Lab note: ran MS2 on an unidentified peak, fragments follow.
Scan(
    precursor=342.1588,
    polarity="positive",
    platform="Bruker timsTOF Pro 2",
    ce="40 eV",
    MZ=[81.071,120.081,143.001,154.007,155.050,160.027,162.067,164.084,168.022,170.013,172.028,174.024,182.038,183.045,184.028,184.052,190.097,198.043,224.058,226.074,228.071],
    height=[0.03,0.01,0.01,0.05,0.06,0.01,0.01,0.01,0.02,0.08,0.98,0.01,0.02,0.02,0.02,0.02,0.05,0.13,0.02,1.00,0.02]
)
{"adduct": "[M+H]+", "formula": "C16H24ClN3O3", "groups": "aniline nitrogen; piperidine; aryl chloride", "smiles": "Cn1ncc(N2CCC(OCC3CCCCO3)CC2)c(Cl)c1=O"}
